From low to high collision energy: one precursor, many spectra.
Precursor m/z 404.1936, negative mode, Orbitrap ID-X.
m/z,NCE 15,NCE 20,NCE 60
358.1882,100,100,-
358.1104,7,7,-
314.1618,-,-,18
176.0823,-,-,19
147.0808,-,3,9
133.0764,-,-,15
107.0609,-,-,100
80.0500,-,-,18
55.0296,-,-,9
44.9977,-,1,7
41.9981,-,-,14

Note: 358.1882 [C18H24N5O3-] is the top peak at low CE, replaced by 107.0609 [C6H7N2-] once the energy is high.
ADDUCT: [M+HCOO]-
FRAGMENTS: 358.1882 C18H24N5O3-; 314.1618 C16H20N5O2-; 176.0823 C9H10N3O-; 133.0764 C8H9N2-; 107.0609 C6H7N2-; 80.0500 C5H6N-; 41.9981 CNO-
FORMULA: C18H25N5O3
SMILES: Cc1noc(C2(C)CCN(C(=O)c3n[nH]c4c3CC(C)OC4C)CC2)n1
